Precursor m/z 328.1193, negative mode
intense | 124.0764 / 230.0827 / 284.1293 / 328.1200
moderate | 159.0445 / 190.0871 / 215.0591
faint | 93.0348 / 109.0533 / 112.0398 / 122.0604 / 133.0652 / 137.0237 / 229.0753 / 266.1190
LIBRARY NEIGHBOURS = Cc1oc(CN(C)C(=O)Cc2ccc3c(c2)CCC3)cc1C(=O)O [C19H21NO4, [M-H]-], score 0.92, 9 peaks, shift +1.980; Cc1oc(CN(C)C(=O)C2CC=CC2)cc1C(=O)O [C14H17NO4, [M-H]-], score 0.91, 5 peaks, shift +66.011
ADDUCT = [M-H]-
CANDIDATE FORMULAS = C18H19NO5 (+0.8 ppm), C16H24FNOS2 (-5.3 ppm), C12H24ClNO7 (+7.4 ppm); 49 CHNOPSFCl formulas within 10 ppm
FORMULA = C18H19NO5
PRECURSOR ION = C18H18NO5-
NAME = 5-{[2-(2,3-dihydro-1-benzofuran-5-yl)-N-methylacetamido]methyl}-2-methylfuran-3-carboxylic acid
SMILES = Cc1oc(CN(C)C(=O)Cc2ccc3c(c2)CCO3)cc1C(=O)O
INSTRUMENT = Bruker timsTOF Pro 2
COLLISION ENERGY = 20/40/60 eV combined
CCS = 176.4
